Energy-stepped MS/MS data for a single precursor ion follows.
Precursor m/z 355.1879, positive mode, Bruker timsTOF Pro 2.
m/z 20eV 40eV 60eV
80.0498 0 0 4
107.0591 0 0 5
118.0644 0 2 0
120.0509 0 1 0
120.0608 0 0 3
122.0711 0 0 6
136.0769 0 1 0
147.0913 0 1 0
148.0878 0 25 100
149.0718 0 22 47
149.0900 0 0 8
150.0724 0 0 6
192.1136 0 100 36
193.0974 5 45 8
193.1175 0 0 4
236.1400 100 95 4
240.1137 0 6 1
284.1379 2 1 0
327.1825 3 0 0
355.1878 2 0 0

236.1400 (C12H18N3O2+) rules the low-energy spectrum, and 148.0878 (C8H10N3+) rules the high-energy one.
Question: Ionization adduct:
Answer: [M+H]+
Question: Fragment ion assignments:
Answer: 236.1400 C12H18N3O2+, 193.0974 C10H13N2O2+, 192.1136 C10H14N3O+, 149.0718 C8H9N2O+, 148.0878 C8H10N3+
Question: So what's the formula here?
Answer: C18H22N6O2
Question: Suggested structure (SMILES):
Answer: CC1Cc2c(C(=O)NCCn3nnc4ccccc43)nn(C)c2C(C)O1
